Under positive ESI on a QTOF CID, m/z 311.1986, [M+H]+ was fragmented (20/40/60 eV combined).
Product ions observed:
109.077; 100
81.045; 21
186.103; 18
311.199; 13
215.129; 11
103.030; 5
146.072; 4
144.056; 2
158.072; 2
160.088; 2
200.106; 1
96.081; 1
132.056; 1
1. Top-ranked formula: C17H22N6
2. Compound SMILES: CCn1ccnc1CN1CCN(c2ccc(C#N)cn2)CC1C
3. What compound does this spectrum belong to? 6-{4-[(1-ethyl-1H-imidazol-2-yl)methyl]-3-methylpiperazin-1-yl}pyridine-3-carbonitrile
